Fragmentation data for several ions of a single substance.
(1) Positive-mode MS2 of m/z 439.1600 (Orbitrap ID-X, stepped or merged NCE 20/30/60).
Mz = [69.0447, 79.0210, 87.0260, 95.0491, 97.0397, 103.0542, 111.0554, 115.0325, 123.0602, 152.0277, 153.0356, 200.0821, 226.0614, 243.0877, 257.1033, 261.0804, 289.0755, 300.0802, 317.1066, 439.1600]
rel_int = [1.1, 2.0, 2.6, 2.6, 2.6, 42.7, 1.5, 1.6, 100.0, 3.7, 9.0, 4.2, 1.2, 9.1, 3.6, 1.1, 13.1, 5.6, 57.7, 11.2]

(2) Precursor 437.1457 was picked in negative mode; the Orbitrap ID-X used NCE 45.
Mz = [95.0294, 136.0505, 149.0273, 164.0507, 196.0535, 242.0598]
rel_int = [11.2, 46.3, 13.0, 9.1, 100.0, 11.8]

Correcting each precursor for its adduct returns 438.1527 from 439.1600 as [M+H]+, 438.1530 from 437.1457 as [M-H]-.
{"formula": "C23H23FN4O2S", "fragments": "from the [M+H]+ precursor, 317.1066 C15H17N4O2S+; 289.0755 C13H13N4O2S+; 243.0877 C12H11N4O2+; 123.0602 C8H8F+; 103.0542 C8H7+", "class": "Benzenoids > Benzene and substituted derivatives > Benzoic acids and derivatives", "smiles": "CC(NC(=O)c1ccc(Oc2nccnc2N2CCSCC2)cc1)c1ccc(F)cc1"}
